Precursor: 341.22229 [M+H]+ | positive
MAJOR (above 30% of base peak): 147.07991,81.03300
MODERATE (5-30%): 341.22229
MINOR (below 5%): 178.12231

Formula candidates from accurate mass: C21H28N2O2 (-0.2 ppm), C12H30FN6O2P (-0.5 ppm), C16H29ClN6 (+2.3 ppm), C16H31F3N2S (-2.9 ppm); 13 CHNOPSFCl formulas within 5 ppm
Best-fit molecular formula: C21H28N2O2
How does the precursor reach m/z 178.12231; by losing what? C10H13NO
In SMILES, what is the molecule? Cc1cc(C)c(C(=O)NCC2CCN(Cc3ccco3)CC2)c(C)c1
MS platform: Orbitrap ID-X
Collision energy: NCE 30%
